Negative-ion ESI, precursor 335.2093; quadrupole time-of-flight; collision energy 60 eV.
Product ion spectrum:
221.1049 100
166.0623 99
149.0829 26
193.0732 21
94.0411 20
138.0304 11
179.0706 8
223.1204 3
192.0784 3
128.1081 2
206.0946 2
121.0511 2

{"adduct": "[M-H]-", "neutral_mass": "336.2161", "formula": "C17H28N4O3", "groups": "ester; amide; piperidine", "smiles": "CCOC(=O)c1nc(C2CCN(C(=O)C(C)C(C)(C)C)CC2)n[nH]1"}
